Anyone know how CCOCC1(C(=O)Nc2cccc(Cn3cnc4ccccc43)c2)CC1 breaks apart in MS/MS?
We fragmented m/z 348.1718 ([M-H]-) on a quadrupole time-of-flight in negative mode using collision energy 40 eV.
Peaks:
117.045 ... 100,
118.029 ... 3,
129.046 ... 6,
172.077 ... 12,
222.104 ... 26,
231.126 ... 3,
234.104 ... 4,
248.084 ... 27,
290.131 ... 9,
300.114 ... 3,
302.131 ... 22,
348.174 ... 26
Ion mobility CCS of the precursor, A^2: 195.9
